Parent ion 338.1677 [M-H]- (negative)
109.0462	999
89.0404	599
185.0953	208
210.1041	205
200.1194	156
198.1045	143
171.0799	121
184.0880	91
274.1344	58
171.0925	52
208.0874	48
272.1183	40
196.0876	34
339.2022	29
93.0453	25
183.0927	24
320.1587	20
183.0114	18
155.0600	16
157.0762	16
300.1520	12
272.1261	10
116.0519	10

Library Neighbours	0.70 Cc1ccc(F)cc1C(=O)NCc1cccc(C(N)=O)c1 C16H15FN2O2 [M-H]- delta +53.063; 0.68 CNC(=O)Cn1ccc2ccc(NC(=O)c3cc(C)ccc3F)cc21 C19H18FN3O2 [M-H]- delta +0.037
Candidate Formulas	C20H22FN3O (+0.8 ppm), C10H26ClN9S (+8.7 ppm), C12H23F2N5O4 (+9.3 ppm); 30 CHNOPSFCl formulas within 10 ppm
Formula	C20H22FN3O
Precursor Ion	C20H21FN3O-
Smiles	Cc1ccccc1-c1cc(NCc2cccc(C)c2F)n(CCO)n1
Instrument	Bruker timsTOF Pro 2
Collision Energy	40 eV
Ccs	189.4
